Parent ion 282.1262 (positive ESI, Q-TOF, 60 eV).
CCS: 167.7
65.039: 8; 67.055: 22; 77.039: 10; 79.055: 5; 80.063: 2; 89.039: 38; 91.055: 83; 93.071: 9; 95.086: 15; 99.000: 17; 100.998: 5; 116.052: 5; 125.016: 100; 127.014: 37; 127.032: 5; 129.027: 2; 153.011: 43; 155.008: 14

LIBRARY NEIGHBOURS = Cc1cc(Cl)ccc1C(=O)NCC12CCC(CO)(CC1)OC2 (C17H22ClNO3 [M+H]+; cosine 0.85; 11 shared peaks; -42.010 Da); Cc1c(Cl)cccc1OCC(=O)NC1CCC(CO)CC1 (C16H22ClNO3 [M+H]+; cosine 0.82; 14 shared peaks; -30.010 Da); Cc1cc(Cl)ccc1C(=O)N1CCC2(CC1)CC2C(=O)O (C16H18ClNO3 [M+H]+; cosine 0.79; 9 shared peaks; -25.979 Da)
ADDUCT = [M+H]+
CANDIDATE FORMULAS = C11H21FNO4P (-1.1 ppm), C15H20ClNO2 (+2.4 ppm), C9H15N9S (+6.4 ppm), C10H20FN3O3S (-7.2 ppm); 24 CHNOPSFCl formulas within 10 ppm
FORMULA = C15H20ClNO2
PRECURSOR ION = C15H21ClNO2+
FRAGMENTS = 153.011 C8H6ClO+; 125.016 C7H6Cl+; 91.055 C7H7+; 89.039 C7H5+; 67.055 C5H7+
DIAGNOSTIC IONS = 125.016 = chlorobenzyl, 77.039 = phenyl
NAME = 2-chloro-N-[4-(hydroxymethyl)cyclohexyl]-3-methylbenzamide
SMILES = Cc1cccc(C(=O)NC2CCC(CO)CC2)c1Cl
